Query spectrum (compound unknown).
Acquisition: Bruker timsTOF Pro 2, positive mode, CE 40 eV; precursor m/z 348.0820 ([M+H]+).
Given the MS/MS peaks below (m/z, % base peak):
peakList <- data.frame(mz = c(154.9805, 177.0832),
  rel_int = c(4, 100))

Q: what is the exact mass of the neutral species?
347.0740
Write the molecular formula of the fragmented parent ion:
C16H15FN3O3S+
For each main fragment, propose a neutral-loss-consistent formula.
177.0832 C10H10FN2+, 154.9805 C6H3O3S+
Peak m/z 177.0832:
C10H10FN2+
Loss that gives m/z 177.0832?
C6H5NO3S
Molecular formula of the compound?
C16H14FN3O3S
Total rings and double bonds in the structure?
11
Which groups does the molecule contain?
carboxylic acid, amide, benzene ring, thiophene, imidazole, aryl fluoride
SMILES:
Cn1c(CCNC(=O)c2ccc(C(=O)O)s2)nc2c(F)cccc21
